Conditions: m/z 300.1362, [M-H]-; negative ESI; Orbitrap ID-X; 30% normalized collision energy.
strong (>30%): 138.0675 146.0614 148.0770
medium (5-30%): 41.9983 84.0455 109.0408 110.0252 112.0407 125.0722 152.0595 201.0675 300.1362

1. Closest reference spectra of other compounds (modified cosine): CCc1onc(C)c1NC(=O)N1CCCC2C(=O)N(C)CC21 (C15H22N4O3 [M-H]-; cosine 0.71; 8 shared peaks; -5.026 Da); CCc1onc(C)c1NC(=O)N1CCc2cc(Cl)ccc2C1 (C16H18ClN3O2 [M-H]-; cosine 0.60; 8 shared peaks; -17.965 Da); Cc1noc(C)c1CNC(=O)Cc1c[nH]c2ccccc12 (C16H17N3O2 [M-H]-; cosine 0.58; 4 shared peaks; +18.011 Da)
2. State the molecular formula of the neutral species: C16H19N3O3
3. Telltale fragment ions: 41.9983 = cyanate
4. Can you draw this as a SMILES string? CCc1onc(C)c1NC(=O)N1CCc2ccc(O)cc2C1
